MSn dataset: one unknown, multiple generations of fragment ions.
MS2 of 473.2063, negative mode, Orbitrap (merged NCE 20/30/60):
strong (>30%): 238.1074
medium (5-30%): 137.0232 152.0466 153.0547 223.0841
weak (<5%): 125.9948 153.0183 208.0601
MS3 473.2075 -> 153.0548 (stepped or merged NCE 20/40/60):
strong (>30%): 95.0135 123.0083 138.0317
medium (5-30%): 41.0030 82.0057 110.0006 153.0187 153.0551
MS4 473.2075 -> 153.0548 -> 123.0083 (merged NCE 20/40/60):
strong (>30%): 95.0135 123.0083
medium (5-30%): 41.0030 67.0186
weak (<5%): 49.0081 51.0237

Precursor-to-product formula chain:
C28H29N2O5- -(C20H20N2O2)-> C8H9O3- -(C2H6)-> C6H3O3-
- Adduct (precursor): [M-H]-
- Identify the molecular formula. C28H30N2O5
- Please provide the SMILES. CCN(C(=O)c1cc(OC)c(OC)c(OC)c1)C(c1ccc(OC)cc1)c1c[nH]c2ccccc12
